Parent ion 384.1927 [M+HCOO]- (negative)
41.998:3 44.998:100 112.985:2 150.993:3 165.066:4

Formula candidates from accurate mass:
C20H25N3O2 (-0.5 ppm), C11H27FN7O2P (-0.9 ppm), C13H25N9S (-2.6 ppm), C15H28F3N3S (-3.3 ppm), C17H26FN3O3 (-3.9 ppm); 13 CHNOPSFCl formulas within 5 ppm
Determine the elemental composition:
C20H25N3O2
Assign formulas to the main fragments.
41.998 CNO-
Key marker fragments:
41.998 = cyanate
Tentative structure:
COc1ccccc1NC(=O)NCCc1ccc2c(c1)CCCN2C
MS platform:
Orbitrap ID-X
CE:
15% (normalized)
